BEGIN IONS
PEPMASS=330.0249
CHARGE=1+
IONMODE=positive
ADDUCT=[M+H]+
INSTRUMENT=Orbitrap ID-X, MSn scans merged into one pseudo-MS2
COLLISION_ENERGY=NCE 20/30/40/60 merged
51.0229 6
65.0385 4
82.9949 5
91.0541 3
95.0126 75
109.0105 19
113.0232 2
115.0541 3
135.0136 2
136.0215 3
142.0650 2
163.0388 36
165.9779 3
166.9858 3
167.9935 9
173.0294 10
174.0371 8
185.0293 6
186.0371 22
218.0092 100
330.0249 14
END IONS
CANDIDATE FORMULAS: C12H7F3N3O3P (-0.3 ppm), C16H11NO3S2 (-1.3 ppm), C10H17Cl2N3OS2 (-4.2 ppm); 44 CHNOPSFCl formulas within 5 ppm
FORMULA: C16H11NO3S2
FRAGMENTS: 218.0092 C11H8NS2+; 163.0388 C9H7O3+; 95.0126 C5H3O2+
SMILES: O=C(OCC#CCSc1nc2ccccc2s1)c1ccco1
NAME: 4-(1,3-benzothiazol-2-ylsulfanyl)-2-butynyl 2-furoate
